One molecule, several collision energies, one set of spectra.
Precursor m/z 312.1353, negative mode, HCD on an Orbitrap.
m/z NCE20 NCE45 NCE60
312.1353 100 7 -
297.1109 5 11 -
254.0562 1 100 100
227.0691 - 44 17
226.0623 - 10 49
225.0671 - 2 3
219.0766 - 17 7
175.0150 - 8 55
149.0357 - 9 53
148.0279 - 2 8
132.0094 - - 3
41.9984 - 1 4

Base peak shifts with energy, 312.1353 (C17H18N3O3-) first, then 254.0562 (C13H8N3O3-) at the top of the ramp.
adduct: [M-H]-
fragments: 297.1109 C16H15N3O3-; 254.0562 C13H8N3O3-; 227.0691 C12H9N3O2-; 226.0623 C12H8N3O2-; 219.0766 C11H11N2O3-
formula: C17H19N3O3
smiles: COc1cc(NC(=O)c2cccnc2)ccc1NC(=O)C(C)C
